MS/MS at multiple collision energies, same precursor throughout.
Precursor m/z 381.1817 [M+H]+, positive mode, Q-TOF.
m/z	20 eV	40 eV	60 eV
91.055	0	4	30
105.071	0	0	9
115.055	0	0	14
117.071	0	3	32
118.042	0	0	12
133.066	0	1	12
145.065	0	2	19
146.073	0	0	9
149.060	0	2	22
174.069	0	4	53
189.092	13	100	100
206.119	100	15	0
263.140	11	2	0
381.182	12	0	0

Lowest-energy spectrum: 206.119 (C12H16NO2+) on top. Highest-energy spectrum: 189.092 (C12H13O2+) on top.
Fragments: 263.140 C14H19N2O3+, 206.119 C12H16NO2+, 189.092 C12H13O2+, 174.069 C11H10O2+, 149.060 C9H9O2+, 145.065 C10H9O+, 133.066 C9H9O+, 118.042 C8H6O+
Formula: C22H24N2O4
Smiles: c1ccccc1CC(=O)NCC(=O)N1CCCC1c1cccc2c1OCCO2
